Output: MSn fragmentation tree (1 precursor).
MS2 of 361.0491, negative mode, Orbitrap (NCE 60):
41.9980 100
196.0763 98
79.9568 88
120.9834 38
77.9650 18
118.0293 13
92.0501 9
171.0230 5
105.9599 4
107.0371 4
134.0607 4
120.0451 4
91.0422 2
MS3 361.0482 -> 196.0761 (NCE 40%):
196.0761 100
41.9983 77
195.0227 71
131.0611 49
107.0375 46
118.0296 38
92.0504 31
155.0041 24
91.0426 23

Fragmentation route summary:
C16H13N2O6S- -(C3H3NO5S)-> C13H10NO-
{"adduct": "[M-H]-", "formula": "C16H14N2O6S", "class": "Anilides", "smiles": "CC(=O)NS(=O)(=O)c1ccc(NC(=O)c2ccccc2C(=O)O)cc1", "name": "Phthalylsulfacetamide"}
